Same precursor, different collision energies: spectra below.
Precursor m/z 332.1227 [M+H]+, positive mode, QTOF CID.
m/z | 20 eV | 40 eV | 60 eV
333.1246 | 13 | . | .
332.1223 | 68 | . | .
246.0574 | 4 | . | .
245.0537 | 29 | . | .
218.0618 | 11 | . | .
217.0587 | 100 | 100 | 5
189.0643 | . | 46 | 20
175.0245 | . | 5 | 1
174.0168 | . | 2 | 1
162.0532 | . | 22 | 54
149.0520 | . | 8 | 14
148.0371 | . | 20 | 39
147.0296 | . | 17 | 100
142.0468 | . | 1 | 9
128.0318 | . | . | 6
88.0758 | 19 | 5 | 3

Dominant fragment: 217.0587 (C9H8F3N2O+) at low energy, 147.0296 (C6H4F3N+) at high energy.
{"fragments": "245.0537 C10H8F3N2O2+, 217.0587 C9H8F3N2O+, 189.0643 C8H8F3N2+, 148.0371 C6H5F3N+, 147.0296 C6H4F3N+, 88.0758 C4H10NO+", "formula": "C14H16F3N3O3", "smiles": "O=C(C(C)NC(=O)c1ccncc1C(F)(F)F)N1CCOCC1"}
